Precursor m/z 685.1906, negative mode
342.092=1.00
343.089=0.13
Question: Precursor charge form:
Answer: [2M-H]-
Question: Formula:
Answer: C16H19ClFNO4
Question: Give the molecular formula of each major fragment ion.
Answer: 342.092 C16H18ClFNO4-
Question: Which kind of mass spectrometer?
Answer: Bruker timsTOF Pro 2
Question: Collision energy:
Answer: 20 eV
Question: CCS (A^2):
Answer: 245.4
